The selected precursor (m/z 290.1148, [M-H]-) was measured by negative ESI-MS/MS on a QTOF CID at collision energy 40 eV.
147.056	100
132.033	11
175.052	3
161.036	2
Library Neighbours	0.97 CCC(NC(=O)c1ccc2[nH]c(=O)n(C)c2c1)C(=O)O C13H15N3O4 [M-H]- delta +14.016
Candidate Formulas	C14H17N3O4 (+0.6 ppm), C11H21ClF3NO2 (+2.7 ppm), C8H18N7O3P (+4.1 ppm), C12H22NO5P (-5.1 ppm), C13H22ClNO4 (-5.7 ppm); 24 CHNOPSFCl formulas within 10 ppm
Formula	C14H17N3O4
Fragments	175.052 C9H7N2O2-; 147.056 C8H7N2O-; 132.033 C7H4N2O-
Rdbe	8
Groups	carboxylic acid, amide, benzene ring, imidazole
Smiles	CC(C)C(NC(=O)c1ccc2[nH]c(=O)n(C)c2c1)C(=O)O
Name	(2R)-3-methyl-2-[(3-methyl-2-oxo-2,3-dihydro-1H-1,3-benzodiazol-5-yl)formamido]butanoic acid
